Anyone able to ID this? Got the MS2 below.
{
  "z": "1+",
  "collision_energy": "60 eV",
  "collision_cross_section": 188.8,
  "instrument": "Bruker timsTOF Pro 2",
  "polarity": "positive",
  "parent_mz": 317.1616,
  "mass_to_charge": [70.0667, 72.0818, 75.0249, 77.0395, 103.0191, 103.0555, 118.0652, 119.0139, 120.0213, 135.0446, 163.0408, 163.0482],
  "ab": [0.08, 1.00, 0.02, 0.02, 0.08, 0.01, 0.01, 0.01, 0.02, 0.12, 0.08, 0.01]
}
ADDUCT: [M+H]+
FRAGMENTS: 135.0446 C8H7O2+; 72.0818 C4H10N+; 70.0667 C4H8N+
FORMULA: C16H20N4O3
SMILES: c1(NC(=O)c2ccc(C(=O)OC)cc2)cnn(CCN(C)C)c1
NAME: methyl 4-({1-[2-(dimethylamino)ethyl]-1H-pyrazol-4-yl}carbamoyl)benzoate
